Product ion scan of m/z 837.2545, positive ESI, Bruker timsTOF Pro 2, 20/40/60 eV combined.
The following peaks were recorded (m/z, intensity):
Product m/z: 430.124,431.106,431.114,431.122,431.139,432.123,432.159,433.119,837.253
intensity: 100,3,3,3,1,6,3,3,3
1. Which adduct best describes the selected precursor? [2M+Na]+
2. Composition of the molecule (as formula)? C19H25N3O3S2
3. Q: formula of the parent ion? C38H50N6NaO6S4+
